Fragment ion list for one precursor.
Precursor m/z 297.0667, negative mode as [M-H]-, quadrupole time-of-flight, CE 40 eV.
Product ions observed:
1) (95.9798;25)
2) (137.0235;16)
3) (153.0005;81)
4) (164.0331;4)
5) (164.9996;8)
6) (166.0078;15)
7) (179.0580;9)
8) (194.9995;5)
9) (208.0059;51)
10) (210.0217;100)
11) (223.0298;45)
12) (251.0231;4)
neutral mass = 298.0736
precursor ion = C11H13N4O4S-
fragments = 251.0231 C9H7N4O3S-, 223.0298 C8H7N4O2S-, 194.9995 C6H3N4O2S-, 179.0580 C7H7N4O2-
neutral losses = C2H6O (ethanol) to 251.0231, C3H6O2 (C3H6O2 (methyl acetate or propionic acid)) to 223.0298
formula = C11H14N4O4S
rdbe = 7
groups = ester; thioether; imidazole; pyrimidine
name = ethyl 2-[(1,3-dimethyl-2,6-dioxo-2,3,6,7-tetrahydro-1H-purin-8-yl)sulfanyl]acetate
smiles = CCOC(=O)CSc1nc2c([nH]1)c(=O)n(C)c(=O)n2C
